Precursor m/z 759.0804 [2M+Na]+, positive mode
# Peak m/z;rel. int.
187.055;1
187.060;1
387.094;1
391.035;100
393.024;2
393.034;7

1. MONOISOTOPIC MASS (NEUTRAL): 368.0458
2. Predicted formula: C13H13ClN6O3S
3. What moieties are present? sulfonamide; benzene ring; aryl chloride
4. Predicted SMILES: Cc1nc(Cn2nnc(NS(=O)(=O)c3ccc(Cl)cc3)c2C)no1
5. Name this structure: 4-chloro-N-{5-methyl-1-[(5-methyl-1,2,4-oxadiazol-3-yl)methyl]-1H-1,2,3-triazol-4-yl}benzene-1-sulfonamide
6. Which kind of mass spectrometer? Bruker timsTOF Pro 2
7. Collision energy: 20 eV
8. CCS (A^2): 257.3
